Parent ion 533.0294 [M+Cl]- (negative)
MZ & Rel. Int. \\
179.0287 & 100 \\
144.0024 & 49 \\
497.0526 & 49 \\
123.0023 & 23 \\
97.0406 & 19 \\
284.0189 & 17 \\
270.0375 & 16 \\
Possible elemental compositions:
C20H26Cl2FO5PS (+0.1 ppm), C20H20ClFN4O4S2 (+0.3 ppm), C23H18F4O4S2 (+3.5 ppm), C15H29Cl2N2O6PS2 (+3.7 ppm); 296 CHNOPSFCl formulas within 5 ppm
Candidate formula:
C20H20ClFN4O4S2
Annotated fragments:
497.0526 C20H19ClFN4O4S2-; 179.0287 C8H7N2OS-; 144.0024 C6H4ClFN-
What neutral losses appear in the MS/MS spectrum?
ClH (hydrogen chloride) to 497.0526
Propose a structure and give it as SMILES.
c1(-c2csc(S(=O)(=O)N3CCCC(C(=O)Nc4ccc(F)c(Cl)c4)C3)c2)noc(CC)n1
Which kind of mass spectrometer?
Orbitrap ID-X
Energy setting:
NCE 15/20/60 merged
